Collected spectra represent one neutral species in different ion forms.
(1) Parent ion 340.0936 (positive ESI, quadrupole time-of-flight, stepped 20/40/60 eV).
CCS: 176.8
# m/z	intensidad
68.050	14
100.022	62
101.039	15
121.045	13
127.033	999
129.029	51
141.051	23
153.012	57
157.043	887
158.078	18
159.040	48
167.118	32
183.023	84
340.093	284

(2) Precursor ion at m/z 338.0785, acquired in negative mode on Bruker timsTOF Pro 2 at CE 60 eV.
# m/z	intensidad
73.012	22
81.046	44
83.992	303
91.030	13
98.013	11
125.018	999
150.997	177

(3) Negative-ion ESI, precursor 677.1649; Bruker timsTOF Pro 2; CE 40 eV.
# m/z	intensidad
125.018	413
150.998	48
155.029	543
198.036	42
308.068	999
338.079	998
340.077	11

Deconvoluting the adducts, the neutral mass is 339.0863 from 340.0936 as [M+H]+; 339.0858 from 338.0785 as [M-H]-; 339.0861 from 677.1649 as [2M-H]-.
- Composition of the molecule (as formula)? C15H15F2N3O2S
- Which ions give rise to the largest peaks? from the [M-H]- precursor, 150.997 C6H3N2OS-, 125.018 C5H5N2S-, 83.992 C3H2NS-
- Top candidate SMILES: N(C(=O)NCCc1cc(F)ccc1F)c1nc2c(s1)COCC2
